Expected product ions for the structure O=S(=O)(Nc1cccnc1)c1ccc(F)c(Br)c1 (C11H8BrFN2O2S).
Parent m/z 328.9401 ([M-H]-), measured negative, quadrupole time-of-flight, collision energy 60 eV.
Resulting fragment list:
strong (>30%): 93.0454 [C5H5N2-] 78.9182 [Br-]
medium (5-30%): 165.0457 92.0380 [C5H4N2-] 91.0298 [C5H3N2-]
weak (<5%): 186.0570 185.0495 138.0348 108.0232 77.9783
CCS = 157.1
